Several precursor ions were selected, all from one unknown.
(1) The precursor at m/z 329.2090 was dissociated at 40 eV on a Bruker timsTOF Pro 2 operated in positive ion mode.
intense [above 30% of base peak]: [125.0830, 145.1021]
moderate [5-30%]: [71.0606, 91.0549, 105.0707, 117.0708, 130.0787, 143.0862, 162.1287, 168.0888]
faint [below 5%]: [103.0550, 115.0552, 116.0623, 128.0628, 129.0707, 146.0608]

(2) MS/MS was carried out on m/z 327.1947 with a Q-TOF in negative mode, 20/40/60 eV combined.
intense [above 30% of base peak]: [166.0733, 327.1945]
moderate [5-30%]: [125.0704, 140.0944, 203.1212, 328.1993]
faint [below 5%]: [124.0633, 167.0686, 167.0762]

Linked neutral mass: 328.2017 from 329.2090 as [M+H]+; 328.2020 from 327.1947 as [M-H]-
FORMULA	C17H24N6O
FRAGMENTS	from the [M-H]- precursor, 166.0733 C6H8N5O-, 140.0944 C5H10N5-, 125.0704 C6H9N2O-
SMILES	CCC1Cc2ccccc2CN1C(=O)NCc1nnc(N(C)C)[nH]1
